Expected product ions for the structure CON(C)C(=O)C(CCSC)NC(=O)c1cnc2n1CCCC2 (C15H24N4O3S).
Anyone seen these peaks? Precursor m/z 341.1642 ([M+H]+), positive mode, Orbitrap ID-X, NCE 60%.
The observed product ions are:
82.0288 4 C4H4NO+
82.0652 7 C5H8N+
122.0840 39 C7H10N2+
123.0918 6 C7H11N2+
138.0790 4 C7H10N2O+
149.0712 12 C8H9N2O+
150.0790 5 C8H10N2O+
167.0819 5
177.1264 7
190.0979 4 C10H12N3O+
192.1135 17 C10H14N3O+
204.1135 100 C11H14N3O+
